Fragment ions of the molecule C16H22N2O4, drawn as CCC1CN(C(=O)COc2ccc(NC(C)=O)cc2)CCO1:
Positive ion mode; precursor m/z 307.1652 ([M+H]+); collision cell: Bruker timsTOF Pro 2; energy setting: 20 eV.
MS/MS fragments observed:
307.1657 100
289.1547 21
253.1183 9
235.1079 19
164.0711 35
151.0630 15
128.1073 37
128.0710 11
116.1075 72
114.0916 10
98.0968 9
